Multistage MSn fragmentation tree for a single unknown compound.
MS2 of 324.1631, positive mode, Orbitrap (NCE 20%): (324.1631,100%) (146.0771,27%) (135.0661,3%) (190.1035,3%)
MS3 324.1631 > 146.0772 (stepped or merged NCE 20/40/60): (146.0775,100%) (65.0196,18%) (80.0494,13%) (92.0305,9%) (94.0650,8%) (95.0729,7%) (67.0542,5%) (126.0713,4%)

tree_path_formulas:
C15H20F2N5O+ -(C8H10N4O)-> C7H10F2N+
1. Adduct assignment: [M+H]+
2. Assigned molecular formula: C15H19F2N5O
3. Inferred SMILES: Cc1cncnc1-c1noc(CC2CCN(CC(F)F)CC2)n1
